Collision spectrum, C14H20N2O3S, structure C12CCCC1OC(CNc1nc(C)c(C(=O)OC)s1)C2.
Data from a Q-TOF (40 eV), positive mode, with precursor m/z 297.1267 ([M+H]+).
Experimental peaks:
m/z,intensité (%),attribution
77.0389,14,C6H5+
79.0544,86,C6H7+
81.0700,25,C6H9+
91.0545,14,C7H7+
105.0704,5,C8H9+
107.0860,15,C8H11+
113.0174,6,C4H5N2S+
114.0251,8,C4H6N2S+
141.0123,15,C5H5N2OS+
151.0325,6,C7H7N2S+
158.0271,7,C6H8NO2S+
173.0386,100,
175.0351,8,C9H7N2S+
184.0436,5,C8H10NO2S+
185.0386,55,C7H9N2O2S+
197.0382,11,C8H9N2O2S+
199.0540,5,C8H11N2O2S+
211.0542,34,C9H11N2O2S+
215.0493,6,C8H11N2O3S+
251.0851,11,C12H15N2O2S+
